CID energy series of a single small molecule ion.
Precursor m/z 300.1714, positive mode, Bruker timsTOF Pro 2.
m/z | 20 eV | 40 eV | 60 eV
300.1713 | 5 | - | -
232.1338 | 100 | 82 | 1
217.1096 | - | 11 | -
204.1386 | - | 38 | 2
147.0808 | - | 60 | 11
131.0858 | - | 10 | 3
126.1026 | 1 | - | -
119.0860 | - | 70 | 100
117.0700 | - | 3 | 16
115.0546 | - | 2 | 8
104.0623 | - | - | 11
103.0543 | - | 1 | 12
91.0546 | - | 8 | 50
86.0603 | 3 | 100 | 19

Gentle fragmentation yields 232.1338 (C14H18NO2+) as the main ion, while stronger fragmentation makes 119.0860 (C9H11+) the main ion.
{"adduct": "[M+H]+", "fragments": "232.1338 C14H18NO2+, 217.1096 C13H15NO2+, 204.1386 C13H18NO+, 147.0808 C10H11O+, 119.0860 C9H11+, 117.0700 C9H9+, 104.0623 C8H8+, 103.0543 C8H7+", "formula": "C17H21N3O2", "smiles": "O=C(C1Cc2cc(C)c(C)cc2O1)N(C)CCn1cccn1"}
